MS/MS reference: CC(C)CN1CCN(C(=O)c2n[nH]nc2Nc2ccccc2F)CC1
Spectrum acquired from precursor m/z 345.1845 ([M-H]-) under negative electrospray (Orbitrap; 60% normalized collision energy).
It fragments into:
42.0092 5
98.0969 8
110.0405 7
120.0248 9
135.0356 100
142.0403 19
143.0607 2
157.0399 4
157.0762 3
174.0226 5
175.0304 2
184.0870 7
